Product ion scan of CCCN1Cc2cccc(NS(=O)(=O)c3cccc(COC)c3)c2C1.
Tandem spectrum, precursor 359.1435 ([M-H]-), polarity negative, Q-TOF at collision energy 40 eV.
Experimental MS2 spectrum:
abundant: 185.028 [C8H9O3S-], 250.112, 315.082 [C16H15N2O3S-], 357.129, 359.144 [C19H23N2O3S-] | less abundant: 121.066 [C8H9O-], 137.060, 155.017 [C7H7O2S-], 174.116 [C11H14N2-], 175.124 [C11H15N2-], 249.104, 285.071 [C15H13N2O2S-], 293.166, 295.181, 314.074 [C16H14N2O3S-], 329.096 [C17H17N2O3S-]
CCS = 188.9
